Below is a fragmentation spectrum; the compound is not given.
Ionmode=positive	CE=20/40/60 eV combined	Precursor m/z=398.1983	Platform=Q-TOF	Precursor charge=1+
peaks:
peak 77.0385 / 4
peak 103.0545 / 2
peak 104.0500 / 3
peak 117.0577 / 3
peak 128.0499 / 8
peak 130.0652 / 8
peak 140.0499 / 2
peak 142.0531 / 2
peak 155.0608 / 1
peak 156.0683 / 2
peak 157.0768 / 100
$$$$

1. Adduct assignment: [M+H]+
2. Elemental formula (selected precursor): C24H24N5O+
3. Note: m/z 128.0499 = C9H6N+
4. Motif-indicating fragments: 77.0385 = phenyl
5. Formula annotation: C24H23N5O
6. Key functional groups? amide; benzene ring; pyrazole
7. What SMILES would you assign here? CN(Cc1cnn(-c2ccccc2)c1)C(=O)c1cc(C2CC2)nn1-c1ccccc1
